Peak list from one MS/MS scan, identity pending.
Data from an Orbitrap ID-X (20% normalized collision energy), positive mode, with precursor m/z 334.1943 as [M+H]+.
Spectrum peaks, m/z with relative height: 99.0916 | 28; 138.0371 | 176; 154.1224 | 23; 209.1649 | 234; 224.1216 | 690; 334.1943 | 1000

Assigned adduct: [M+H]+. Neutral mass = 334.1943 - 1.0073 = 333.1870 Da.
With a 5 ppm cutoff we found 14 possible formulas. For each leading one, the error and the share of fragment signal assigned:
C18H27N3OS -1.4 ppm, 100%
C15H25F2N3O3 +1.9 ppm, 85%
C15H28FN3O2S -4.8 ppm, 100%
Candidate C18H27N3OS preferred (-1.4 ppm, RDBE 7); candidates such as C15H28FN3O2S achieve the same coverage only with more heteroatom kinds.
Explained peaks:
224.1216 C11H18N3S+, loss of C7H10O
209.1649 C12H21N2O+, loss of C6H7NS
138.0371 C7H8NS+, loss of C11H20N2O
Product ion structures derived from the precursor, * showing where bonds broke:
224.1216 *N1CCN(Cc2nc(C3CC3)cs2)CC1
209.1649 *CN1CCN(C(=O)CC2CCCC2)CC1
138.0371 *Cc1nc(C2CC2)cs1
Annotation: C1CCCC1CC(=O)N1CCN(Cc2nc(C3CC3)cs2)CC1, C18H27N3OS
